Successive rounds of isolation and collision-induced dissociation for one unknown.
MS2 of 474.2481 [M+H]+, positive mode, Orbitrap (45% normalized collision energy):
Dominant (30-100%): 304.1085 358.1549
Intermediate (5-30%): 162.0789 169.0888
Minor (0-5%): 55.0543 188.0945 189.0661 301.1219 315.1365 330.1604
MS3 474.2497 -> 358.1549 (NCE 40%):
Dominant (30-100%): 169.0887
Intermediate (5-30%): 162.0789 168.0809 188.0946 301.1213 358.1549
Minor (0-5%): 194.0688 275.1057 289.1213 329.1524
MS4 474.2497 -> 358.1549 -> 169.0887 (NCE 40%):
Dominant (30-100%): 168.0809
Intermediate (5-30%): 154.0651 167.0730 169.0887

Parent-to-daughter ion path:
C27H32N5O3+ -(C5H12N2O)-> C22H20N3O2+ -(C10H9N2O2)-> C12H11N+
What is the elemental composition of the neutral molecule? C27H31N5O3
Structure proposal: COc1cc(C(=O)N2CCC(O)C(N)C2)cc2nc(-c3cc4ccccc4n3CC3CC3)n(C)c12
